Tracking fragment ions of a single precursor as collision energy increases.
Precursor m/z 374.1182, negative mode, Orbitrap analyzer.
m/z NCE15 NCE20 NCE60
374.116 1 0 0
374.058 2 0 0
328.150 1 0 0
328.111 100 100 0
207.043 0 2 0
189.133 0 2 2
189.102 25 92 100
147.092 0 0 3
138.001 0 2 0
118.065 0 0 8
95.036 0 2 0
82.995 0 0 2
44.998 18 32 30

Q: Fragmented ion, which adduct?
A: [M+HCOO]-
Q: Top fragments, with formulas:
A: 328.111 C17H18N3O2S-
Q: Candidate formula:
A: C17H19N3O2S
Q: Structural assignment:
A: CC(=O)N1CCc2ccc(NC(=O)NCc3cccs3)cc2C1
